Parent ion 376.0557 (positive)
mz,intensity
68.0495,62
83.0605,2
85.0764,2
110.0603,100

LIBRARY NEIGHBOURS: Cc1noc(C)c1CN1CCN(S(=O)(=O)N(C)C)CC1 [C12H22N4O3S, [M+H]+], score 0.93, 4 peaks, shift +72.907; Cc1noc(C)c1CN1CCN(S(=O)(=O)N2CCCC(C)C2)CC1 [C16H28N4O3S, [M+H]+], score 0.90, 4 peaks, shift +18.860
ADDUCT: [M+H]+
CANDIDATE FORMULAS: C14H18ClN3O3S2 (+1.6 ppm), C10H11FN7O6P (-2.2 ppm), C11H11ClFN7O5 (-2.7 ppm), C25H10ClNO (+8.9 ppm); 172 CHNOPSFCl formulas within 10 ppm
FORMULA: C14H18ClN3O3S2
SMILES: Clc1ccc(S(=O)(=O)N2CCN(Cc3c(C)noc3C)CC2)s1
NAME: 1-[(5-chlorothiophen-2-yl)sulfonyl]-4-[(3,5-dimethyl-1,2-oxazol-4-yl)methyl]piperazine
INSTRUMENT: Bruker timsTOF Pro 2
COLLISION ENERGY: 40 eV
CCS: 182.6
